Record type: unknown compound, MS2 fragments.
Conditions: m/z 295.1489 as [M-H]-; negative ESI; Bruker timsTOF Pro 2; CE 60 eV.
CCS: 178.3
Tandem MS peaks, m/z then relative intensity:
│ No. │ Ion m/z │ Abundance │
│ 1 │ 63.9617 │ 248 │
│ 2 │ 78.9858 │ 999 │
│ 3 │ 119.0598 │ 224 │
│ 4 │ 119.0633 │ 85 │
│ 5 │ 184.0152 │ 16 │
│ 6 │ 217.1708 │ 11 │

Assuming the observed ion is [M-H]-, M is 295.1489 + 1.0073 = 296.1562 Da.
Within 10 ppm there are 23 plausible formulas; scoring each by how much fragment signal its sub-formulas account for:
C15H24N2O2S +1.1 ppm, 99%
C13H29O3PS -4.5 ppm, 85%
C14H29ClO2S -5.1 ppm, 85%
Note: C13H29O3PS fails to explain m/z 119.0598, but C15H24N2O2S accounts for it as C7H7N2-.
Best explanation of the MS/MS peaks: C15H24N2O2S (+1.1 ppm, RDBE 5).
Consistent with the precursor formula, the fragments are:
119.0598 C7H7N2-, loss of C8H16O2S
78.9858 CH3O2S-, loss of C14H20N2
63.9617 O2S-, loss of C15H23N2
Suggested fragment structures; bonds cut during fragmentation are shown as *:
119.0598 *Nc1ccc(C)c(N*)c1
78.9858 *S(C)(=O)=O
The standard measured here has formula C15H24N2O2S and structure Cc1ccc(NC2CCCCCC2)cc1NS(C)(=O)=O.
